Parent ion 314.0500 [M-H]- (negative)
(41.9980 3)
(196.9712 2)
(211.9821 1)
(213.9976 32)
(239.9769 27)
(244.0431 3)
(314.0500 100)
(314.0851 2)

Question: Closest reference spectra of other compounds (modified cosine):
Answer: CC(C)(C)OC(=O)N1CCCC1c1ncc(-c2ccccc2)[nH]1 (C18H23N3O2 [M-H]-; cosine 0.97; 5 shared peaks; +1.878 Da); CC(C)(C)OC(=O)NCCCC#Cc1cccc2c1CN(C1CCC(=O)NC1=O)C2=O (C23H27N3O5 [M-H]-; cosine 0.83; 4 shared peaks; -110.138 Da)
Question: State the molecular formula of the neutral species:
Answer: C12H18BrN3O2
Question: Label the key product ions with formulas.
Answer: 239.9769 C8H7BrN3O-; 213.9976 C7H9BrN3-; 41.9980 CNO-
Question: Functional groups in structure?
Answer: carbamate; pyrrolidine; imidazole; aryl bromide
Question: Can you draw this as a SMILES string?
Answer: CC(C)(C)OC(=O)N1CCCC1c1ncc(Br)[nH]1
Question: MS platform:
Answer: Orbitrap ID-X
Question: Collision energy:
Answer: NCE 20
